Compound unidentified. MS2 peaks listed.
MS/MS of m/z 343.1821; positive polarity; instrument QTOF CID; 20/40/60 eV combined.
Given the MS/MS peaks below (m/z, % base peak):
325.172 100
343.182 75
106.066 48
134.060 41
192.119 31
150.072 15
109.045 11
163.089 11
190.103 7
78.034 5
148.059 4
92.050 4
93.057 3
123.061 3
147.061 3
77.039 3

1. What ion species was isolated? [M+H]+
2. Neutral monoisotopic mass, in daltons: 342.1744
3. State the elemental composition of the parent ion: C20H24FN2O2+
4. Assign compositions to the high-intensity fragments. 325.172 C20H22FN2O+; 192.119 C12H15FN+; 150.072 C9H9FN+; 134.060 C8H8NO+; 106.066 C7H8N+
5. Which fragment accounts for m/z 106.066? C7H8N+
6. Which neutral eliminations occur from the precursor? H2O (water) to 325.172
7. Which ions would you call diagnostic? 109.045 = fluorobenzyl
8. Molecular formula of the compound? C20H23FN2O2
9. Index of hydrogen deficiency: 10
10. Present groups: amide, alcohol, benzene ring, pyridine, piperidine, aryl fluoride
11. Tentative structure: O=C(CCc1cccnc1)N1CCC(O)(Cc2ccccc2F)CC1
12. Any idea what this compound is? 1-{4-[(2-fluorophenyl)methyl]-4-hydroxypiperidin-1-yl}-3-(pyridin-3-yl)propan-1-one
